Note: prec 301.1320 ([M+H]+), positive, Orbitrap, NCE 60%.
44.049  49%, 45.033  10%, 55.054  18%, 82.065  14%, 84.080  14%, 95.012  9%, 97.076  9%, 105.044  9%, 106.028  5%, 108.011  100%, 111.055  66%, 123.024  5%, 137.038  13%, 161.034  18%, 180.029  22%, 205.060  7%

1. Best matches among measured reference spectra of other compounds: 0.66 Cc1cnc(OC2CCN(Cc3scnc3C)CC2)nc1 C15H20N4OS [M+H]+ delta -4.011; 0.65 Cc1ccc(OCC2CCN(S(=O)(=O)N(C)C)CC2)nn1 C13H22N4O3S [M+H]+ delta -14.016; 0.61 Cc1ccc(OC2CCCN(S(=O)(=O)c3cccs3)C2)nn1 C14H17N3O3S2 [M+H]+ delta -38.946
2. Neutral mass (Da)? 300.1256
3. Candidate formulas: C12H20N4O3S (-3.0 ppm), C13H26Cl2O3 (-3.9 ppm), C12H17FN4O4 (+4.5 ppm); 17 CHNOPSFCl formulas within 5 ppm
4. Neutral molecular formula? C12H20N4O3S
5. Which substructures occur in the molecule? sulfonamide; piperidine; pyrimidine
6. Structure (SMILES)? Cc1cnc(OC2CCN(S(=O)(=O)N(C)C)CC2)nc1
